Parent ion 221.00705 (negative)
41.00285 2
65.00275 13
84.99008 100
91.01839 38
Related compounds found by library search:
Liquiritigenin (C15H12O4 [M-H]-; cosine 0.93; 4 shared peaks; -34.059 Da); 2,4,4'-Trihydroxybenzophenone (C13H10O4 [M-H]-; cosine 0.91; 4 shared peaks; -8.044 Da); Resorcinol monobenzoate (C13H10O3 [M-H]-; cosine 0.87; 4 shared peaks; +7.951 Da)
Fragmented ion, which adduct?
[M-H]-
Exact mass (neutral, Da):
222.0140
Which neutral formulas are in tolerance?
C8H5F3O4 (+1.5 ppm), C14H6OS (+1.8 ppm), C4H10ClF2N2O2P (+3.1 ppm); 9 CHNOPSFCl formulas within 5 ppm
Molecular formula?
C8H5F3O4
Deduce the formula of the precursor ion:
C8H4F3O4-
Structure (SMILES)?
O=C(O)c1cccc(O)c1OC(F)(F)F
What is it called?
3-hydroxy-2-(trifluoromethoxy)benzoic acid
Which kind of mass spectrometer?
Orbitrap ID-X
Collision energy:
NCE 60
